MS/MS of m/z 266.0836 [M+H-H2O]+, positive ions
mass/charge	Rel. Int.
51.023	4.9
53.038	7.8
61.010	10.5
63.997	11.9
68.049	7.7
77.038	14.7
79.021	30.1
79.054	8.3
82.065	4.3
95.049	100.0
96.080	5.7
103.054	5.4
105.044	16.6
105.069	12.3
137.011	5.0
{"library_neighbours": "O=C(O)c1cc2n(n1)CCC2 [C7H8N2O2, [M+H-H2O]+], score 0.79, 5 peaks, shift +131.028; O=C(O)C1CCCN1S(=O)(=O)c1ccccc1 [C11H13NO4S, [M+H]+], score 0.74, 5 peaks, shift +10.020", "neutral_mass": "283.0878", "formula": "C13H17NO4S", "name": "[1-(Phenylsulfonyl)piperidin-3-yl]acetic acid", "smiles": "O=C(O)CC1CCCN(S(=O)(=O)c2ccccc2)C1", "instrument": "Orbitrap ID-X", "collision_energy": "NCE 60"}
